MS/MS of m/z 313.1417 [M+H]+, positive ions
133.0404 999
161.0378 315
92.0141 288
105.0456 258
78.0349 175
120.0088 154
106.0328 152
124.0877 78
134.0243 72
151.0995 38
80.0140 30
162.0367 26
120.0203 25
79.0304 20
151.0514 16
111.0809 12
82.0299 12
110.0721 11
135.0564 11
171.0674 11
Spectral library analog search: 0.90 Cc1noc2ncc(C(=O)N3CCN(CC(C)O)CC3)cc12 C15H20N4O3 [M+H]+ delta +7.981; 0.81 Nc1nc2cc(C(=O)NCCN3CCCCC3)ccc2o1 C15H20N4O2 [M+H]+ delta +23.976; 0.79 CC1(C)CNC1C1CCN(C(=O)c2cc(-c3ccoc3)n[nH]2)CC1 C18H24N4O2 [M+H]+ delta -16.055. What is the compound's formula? C15H16N6O2. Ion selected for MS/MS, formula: C15H17N6O2+. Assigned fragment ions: 151.0995 C7H11N4+, 133.0404 C7H5N2O+, 124.0877 C6H10N3+, 105.0456 C6H5N2+. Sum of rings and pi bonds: 11. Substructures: amide; pyridine. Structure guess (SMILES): CCc1nnc2n1CCN(C(=O)c1cnc3onc(C)c3c1)C2. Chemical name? 3-ethyl-7-{3-methyl-[1,2]oxazolo[5,4-b]pyridine-5-carbonyl}-5H,6H,7H,8H-[1,2,4]triazolo[4,3-a]pyrazine. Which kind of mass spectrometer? Bruker timsTOF Pro 2. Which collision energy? 60 eV. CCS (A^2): 180.7.
